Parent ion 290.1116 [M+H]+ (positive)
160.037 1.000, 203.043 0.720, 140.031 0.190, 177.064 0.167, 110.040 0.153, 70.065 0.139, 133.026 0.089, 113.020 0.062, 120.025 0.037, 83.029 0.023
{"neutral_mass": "289.1038", "formula": "C12H14F3N3O2", "rdbe": "6", "smiles": "O=C(NCc1cccc(C(F)(F)F)n1)NC1CC1CO", "instrument": "Bruker timsTOF Pro 2", "collision_energy": "20/40/60 eV combined", "ccs": "158.2"}
